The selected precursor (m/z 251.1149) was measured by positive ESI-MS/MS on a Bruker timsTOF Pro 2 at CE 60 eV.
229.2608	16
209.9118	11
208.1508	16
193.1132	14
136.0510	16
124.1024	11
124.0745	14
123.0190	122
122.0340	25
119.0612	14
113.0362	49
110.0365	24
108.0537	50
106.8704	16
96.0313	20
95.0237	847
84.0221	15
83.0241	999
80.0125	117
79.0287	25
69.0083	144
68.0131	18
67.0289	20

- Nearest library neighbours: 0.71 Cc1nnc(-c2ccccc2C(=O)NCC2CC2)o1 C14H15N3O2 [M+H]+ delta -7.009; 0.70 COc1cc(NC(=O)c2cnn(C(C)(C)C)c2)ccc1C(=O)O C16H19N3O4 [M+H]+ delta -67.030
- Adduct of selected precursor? [M+H]+
- Candidate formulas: C11H14N4O3 (+4.1 ppm), C9H11FN8 (-5.8 ppm), C10H18O7 (+9.5 ppm); 12 CHNOPSFCl formulas within 10 ppm
- Composition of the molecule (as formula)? C11H14N4O3
- Identify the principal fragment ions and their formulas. 95.0237 C4H3N2O+, 83.0241 C3H3N2O+, 69.0083 C2HN2O+
- List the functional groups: methoxy
- Report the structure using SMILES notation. CCCn1nc(-c2nc(COC)no2)ccc1=O
